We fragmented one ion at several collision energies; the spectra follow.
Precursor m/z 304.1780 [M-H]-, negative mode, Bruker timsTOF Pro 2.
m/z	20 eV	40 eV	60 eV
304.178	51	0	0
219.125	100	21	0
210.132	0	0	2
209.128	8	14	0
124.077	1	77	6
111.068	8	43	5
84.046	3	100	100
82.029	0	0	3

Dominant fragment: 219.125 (C11H15N4O-) at low energy, 84.046 (C4H6NO-) at high energy.
fragments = 219.125 C11H15N4O-; 209.128 C11H17N2O2-; 124.077 C7H10NO-; 111.068 C4H7N4-; 84.046 C4H6NO-
formula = C15H23N5O2
smiles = Cc1n[nH]c(CNC(=O)C2CCCCC2N2CCCC2=O)n1
